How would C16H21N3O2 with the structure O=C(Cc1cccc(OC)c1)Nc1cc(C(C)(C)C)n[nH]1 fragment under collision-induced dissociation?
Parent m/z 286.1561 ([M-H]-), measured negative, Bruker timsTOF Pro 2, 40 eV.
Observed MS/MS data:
106.0426 / 40 C5H4N3-, 121.0659 / 9 C8H9O-, 132.0227 / 15, 138.1039 / 25 C7H12N3-, 147.0456 / 10 C9H7O2-, 148.0520 / 15 C7H6N3O-, 149.0596 / 21 C9H9O2-, 164.0832 / 100 C8H10N3O-
